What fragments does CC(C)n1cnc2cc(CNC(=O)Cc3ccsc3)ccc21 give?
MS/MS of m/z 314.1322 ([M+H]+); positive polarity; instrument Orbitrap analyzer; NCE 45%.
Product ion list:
+++, >30%:
131.0603
++, 5-30%:
173.1075	272.0855
+, <5%:
119.0603	174.0662	314.1321
